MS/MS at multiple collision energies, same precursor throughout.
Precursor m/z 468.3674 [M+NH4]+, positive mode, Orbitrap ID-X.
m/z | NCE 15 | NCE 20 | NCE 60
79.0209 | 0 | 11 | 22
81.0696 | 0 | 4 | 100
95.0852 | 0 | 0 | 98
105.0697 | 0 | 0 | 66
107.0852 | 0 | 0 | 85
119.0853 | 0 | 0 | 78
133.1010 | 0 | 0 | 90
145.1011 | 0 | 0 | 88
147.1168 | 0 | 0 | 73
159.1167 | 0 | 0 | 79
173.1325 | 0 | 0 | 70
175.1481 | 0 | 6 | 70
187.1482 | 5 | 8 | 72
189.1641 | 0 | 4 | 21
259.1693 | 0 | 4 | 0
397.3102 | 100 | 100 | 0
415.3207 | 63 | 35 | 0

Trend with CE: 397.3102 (C27H41O2+) dominant early, 81.0696 (C6H9+) dominant late.
{"fragments": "415.3207 C27H43O3+, 397.3102 C27H41O2+, 189.1641 C14H21+, 187.1482 C14H19+, 175.1481 C13H19+, 173.1325 C13H17+, 159.1167 C12H15+, 147.1168 C11H15+", "formula": "C27H46O5", "class": "Bile acids, alcohols and derivatives", "smiles": "C12(C)CCC(O)CC1C(CC)C(O)C1C2CC(O)C2(C)C(C(C)CC(C)C(=O)O)CCC12"}
